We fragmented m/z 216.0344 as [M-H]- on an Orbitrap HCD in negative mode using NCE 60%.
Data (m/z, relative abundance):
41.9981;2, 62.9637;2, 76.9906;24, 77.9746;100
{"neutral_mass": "217.0416", "formula": "C7H9FN3O2P", "precursor_ion": "C7H8FN3O2P-", "diagnostic_ions": "41.9981 = cyanate", "class": "Benzoic acids and derivatives", "groups": "amide, benzene ring, aryl fluoride", "smiles": "NP(N)(=O)NC(=O)c1ccc(F)cc1", "name": "Flurofamide"}
